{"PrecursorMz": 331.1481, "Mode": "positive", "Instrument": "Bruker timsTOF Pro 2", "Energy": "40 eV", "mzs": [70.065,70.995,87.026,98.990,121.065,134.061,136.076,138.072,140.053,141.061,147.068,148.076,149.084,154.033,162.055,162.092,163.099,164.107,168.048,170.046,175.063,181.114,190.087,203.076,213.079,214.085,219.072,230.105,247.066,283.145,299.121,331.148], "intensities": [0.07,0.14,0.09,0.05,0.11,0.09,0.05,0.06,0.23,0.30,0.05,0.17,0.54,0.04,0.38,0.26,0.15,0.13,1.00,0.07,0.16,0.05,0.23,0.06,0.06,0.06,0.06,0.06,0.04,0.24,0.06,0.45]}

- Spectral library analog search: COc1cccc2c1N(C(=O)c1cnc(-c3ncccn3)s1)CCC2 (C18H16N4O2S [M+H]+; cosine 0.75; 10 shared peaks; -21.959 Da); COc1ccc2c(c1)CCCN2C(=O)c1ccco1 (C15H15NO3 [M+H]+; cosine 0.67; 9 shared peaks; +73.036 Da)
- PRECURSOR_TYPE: [M+H]+
- Exact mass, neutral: 330.1402
- Elemental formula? C18H22N2O2S
- Structure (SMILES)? COc1cccc2c1N(C(=O)c1sc(C(C)C)nc1C)CCC2
